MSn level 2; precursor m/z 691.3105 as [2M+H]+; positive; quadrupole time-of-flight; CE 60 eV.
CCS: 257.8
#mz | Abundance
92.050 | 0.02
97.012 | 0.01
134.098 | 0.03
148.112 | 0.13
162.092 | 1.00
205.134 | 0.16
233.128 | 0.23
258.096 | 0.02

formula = C18H23N3O2S
groups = amide; aniline nitrogen; benzene ring; thiophene
name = 2-(N-methyl-1-{3-[(propan-2-yl)amino]phenyl}formamido)-N-[(thiophen-2-yl)methyl]acetamide
smiles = CC(C)Nc1cccc(C(=O)N(C)CC(=O)NCc2cccs2)c1
